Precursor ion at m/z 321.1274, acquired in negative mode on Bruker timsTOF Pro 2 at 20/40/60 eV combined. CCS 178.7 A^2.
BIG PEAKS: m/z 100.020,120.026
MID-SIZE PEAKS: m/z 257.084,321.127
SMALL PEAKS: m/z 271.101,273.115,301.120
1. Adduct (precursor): [M-H]-
2. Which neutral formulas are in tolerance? C17H15FN6 (+1.4 ppm), C16H19FN2O4 (+5.6 ppm), C13H24Cl2N4O (+6.1 ppm); 47 CHNOPSFCl formulas within 10 ppm
3. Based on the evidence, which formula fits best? C17H15FN6
4. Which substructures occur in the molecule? aniline nitrogen, nitrile, benzene ring, aryl fluoride
5. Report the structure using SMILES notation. N(Cc1cc(C#N)ccc1F)c1ccc(C)c(-n2nnnc2C)c1
